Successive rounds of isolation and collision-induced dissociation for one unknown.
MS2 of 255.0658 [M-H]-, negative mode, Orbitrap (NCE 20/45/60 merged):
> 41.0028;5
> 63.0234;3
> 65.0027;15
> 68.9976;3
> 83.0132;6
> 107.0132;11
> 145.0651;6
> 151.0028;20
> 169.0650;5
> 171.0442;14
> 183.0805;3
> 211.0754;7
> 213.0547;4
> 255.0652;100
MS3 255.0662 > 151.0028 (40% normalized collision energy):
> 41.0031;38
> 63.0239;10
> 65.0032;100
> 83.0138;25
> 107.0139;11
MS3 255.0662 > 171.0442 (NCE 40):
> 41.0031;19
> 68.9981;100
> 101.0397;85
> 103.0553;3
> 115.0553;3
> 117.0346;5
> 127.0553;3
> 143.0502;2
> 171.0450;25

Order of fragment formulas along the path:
C15H11O4- -(C8H8)-> C7H3O4-
1. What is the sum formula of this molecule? C15H12O4
2. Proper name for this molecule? Pinocembrin chalcone
3. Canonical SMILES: O=C(C=Cc1ccccc1)c1c(O)cc(O)cc1O
